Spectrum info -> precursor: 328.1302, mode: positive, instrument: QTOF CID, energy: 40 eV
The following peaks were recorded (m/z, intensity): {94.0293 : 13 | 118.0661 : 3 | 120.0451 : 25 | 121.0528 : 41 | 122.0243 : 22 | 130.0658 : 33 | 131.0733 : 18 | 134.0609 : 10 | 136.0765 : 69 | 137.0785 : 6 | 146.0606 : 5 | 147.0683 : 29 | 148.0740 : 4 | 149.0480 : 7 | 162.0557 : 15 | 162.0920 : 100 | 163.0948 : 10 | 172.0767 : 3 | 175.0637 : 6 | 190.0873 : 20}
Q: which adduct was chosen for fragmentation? [M+H]+. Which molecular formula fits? C17H17N3O4. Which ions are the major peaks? 162.0920 C10H12NO+; 147.0683 C9H9NO+; 136.0765 C8H10NO+; 130.0658 C9H8N+; 121.0528 C7H7NO+. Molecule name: N-[1-(2-methoxyphenyl)-2-oxopyrrolidin-3-yl]-2-oxo-1,2-dihydropyridine-4-carboxamide. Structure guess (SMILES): COc1ccccc1N1CCC(NC(=O)c2cc[nH]c(=O)c2)C1=O.
